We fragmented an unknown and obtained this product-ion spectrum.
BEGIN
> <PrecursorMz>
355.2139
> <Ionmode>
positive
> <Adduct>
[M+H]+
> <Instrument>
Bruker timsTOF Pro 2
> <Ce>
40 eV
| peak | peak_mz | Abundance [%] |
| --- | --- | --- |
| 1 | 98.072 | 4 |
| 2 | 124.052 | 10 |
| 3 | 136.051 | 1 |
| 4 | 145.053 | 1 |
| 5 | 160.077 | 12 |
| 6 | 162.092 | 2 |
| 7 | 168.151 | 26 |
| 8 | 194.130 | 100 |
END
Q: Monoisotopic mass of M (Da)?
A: 354.2056
Q: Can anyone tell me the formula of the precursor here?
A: C20H27N4O2+
Q: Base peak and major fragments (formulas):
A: 194.130 C10H16N3O+, 168.151 C9H18N3+, 160.077 C10H10NO+
Q: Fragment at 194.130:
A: C10H16N3O+
Q: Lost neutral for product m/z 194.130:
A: C10H11NO
Q: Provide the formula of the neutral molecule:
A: C20H26N4O2
Q: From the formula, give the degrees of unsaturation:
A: 10
Q: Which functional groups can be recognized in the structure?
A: amide, methoxy, benzene ring, indole, pyrazole
Q: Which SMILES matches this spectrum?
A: COc1ccc2[nH]cc(CC(=O)Nc3cc(CCC(C)C)nn3C)c2c1
Q: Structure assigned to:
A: 2-(5-methoxy-1H-indol-3-yl)-N-[1-methyl-3-(3-methylbutyl)-1H-pyrazol-5-yl]acetamide
